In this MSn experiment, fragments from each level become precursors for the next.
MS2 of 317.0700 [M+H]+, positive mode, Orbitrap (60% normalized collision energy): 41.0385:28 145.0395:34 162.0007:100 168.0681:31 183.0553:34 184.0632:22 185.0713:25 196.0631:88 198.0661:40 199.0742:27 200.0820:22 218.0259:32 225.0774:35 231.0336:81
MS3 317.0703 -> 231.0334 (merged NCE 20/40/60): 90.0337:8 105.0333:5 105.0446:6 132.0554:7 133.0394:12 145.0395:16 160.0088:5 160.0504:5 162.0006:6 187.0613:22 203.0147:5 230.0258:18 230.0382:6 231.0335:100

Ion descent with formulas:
C14H13N4O3S+ -(C4H6O2)-> C10H7N4OS+
{"formula": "C14H12N4O3S", "smiles": "C=CCn1c(=O)c2ccccc2n2c(SCC(=O)O)nnc12"}
